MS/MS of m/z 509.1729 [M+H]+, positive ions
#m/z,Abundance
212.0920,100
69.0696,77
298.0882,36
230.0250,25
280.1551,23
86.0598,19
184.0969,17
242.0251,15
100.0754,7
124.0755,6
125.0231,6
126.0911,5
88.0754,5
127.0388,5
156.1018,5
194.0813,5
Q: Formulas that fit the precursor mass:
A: C25H27F3N2O4S (+2.5 ppm), C21H32ClF2N4O2PS (+3.2 ppm), C17H37N2O9PS2 (-4.3 ppm), C18H28ClF2N8O3P (-4.4 ppm); 216 CHNOPSFCl formulas within 5 ppm
Q: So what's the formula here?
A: C25H27F3N2O4S
Q: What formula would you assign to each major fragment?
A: 280.1551 C15H22NO4+, 212.0920 C10H14NO4+, 184.0969 C9H14NO3+, 124.0755 C7H10NO+, 100.0754 C5H10NO+, 88.0754 C4H10NO+, 86.0598 C4H8NO+, 69.0696 C5H9+
Q: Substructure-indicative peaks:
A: 100.0754 = methylene-morpholinium
Q: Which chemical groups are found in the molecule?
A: tertiary amine; thioether; benzene ring; pyridine; morpholine; trifluoromethyl
Q: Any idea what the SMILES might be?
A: O=c1cc(CN2CCOCC2)occ1OCCCCCSc1ccnc2cc(C(F)(F)F)ccc12
Q: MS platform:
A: Orbitrap ID-X
Q: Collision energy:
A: 45% (normalized)
